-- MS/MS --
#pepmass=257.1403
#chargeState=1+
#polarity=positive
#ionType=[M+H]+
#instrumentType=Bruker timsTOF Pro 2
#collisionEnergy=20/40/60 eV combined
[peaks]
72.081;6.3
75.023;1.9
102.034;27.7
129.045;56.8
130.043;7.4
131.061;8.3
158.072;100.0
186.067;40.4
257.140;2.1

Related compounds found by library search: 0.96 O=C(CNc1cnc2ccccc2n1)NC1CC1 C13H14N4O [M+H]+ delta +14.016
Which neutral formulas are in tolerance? C11H17FN4O2 (-2.1 ppm), C14H16N4O (+2.4 ppm), C10H21FO6 (+3.2 ppm), C11H22F2O2S (+8.5 ppm), C9H22FN2O3P (-8.5 ppm); 14 CHNOPSFCl formulas within 10 ppm
What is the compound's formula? C14H16N4O
Peak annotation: 186.067 C10H8N3O+; 158.072 C9H8N3+; 131.061 C8H7N2+; 129.045 C8H5N2+; 72.081 C4H10N+
Degree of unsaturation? 9
SMILES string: N(CC(=O)N1CCCC1)c1cnc2ccccc2n1
